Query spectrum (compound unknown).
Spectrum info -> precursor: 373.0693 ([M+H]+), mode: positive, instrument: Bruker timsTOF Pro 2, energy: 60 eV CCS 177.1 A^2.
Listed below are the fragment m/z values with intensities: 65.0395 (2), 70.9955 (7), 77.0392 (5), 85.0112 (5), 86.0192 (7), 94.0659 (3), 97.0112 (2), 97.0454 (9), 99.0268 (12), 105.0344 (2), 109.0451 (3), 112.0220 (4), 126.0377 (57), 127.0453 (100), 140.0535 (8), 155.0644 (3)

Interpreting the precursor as [M+H]+ gives M = 373.0693 - 1.0073, i.e. 372.0620 Da.
Of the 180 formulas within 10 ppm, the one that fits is C15H17FN2O4S2 (+1.7 ppm, RDBE 8).
Can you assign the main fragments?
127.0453 C6H9NS+, loss of C9H9FNO4S
126.0377 C6H8NS+, loss of C9H10FNO4S
112.0220 C5H6NS+, loss of C10H12FNO4S
109.0451 C7H6F+, loss of C8H12N2O4S2; fluorobenzyl
97.0454 C6H6F+, loss of C9H12N2O4S2
Matched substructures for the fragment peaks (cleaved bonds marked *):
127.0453 *Cc1sc(C)nc1C
126.0377 *Cc1sc(C)nc1C
112.0220 *c1sc(C)nc1C
109.0451 *c1cc(C)cc(*)c1F
Conclusion: 3-{[2-(2,4-dimethyl-1,3-thiazol-5-yl)ethyl]sulfamoyl}-2-fluoro-5-methylbenzoic acid, C15H17FN2O4S2, Cc1cc(C(=O)O)c(F)c(S(=O)(=O)NCCc2sc(C)nc2C)c1.
